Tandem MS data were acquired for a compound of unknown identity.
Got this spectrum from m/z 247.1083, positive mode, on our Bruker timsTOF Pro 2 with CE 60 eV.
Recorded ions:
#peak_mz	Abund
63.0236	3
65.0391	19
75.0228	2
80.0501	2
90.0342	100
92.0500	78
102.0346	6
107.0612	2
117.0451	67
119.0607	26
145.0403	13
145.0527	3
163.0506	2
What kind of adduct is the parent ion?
[M+H]+
Assign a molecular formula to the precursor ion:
C13H15N2O3+
Major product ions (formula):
119.0607 C7H7N2+; 117.0451 C7H5N2+; 65.0391 C5H5+
Composition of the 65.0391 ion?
C5H5+
Neutral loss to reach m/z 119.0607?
C6H8O3
Give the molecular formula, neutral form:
C13H14N2O3
Detected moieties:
ester, benzene ring, pyrazole
Any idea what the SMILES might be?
O=C(OCC1CCCO1)c1cccc2[nH]ncc12
